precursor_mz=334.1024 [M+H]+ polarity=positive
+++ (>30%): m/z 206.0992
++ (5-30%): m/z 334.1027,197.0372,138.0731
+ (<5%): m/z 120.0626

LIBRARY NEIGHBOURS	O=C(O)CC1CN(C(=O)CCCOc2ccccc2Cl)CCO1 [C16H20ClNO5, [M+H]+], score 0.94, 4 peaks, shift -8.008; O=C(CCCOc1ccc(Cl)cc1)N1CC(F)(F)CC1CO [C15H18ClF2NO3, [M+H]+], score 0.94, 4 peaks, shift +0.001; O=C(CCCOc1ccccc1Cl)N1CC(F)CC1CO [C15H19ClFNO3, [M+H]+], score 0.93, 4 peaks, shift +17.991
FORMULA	C15H18ClF2NO3
GROUPS	amide, alcohol, benzene ring, pyrrolidine, aryl chloride
NAME	4-(2-chlorophenoxy)-1-[4,4-difluoro-2-(hydroxymethyl)pyrrolidin-1-yl]butan-1-one
SMILES	O=C(CCCOc1ccccc1Cl)N1CC(F)(F)CC1CO
INSTRUMENT	Bruker timsTOF Pro 2
COLLISION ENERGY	20 eV
CCS	170.5
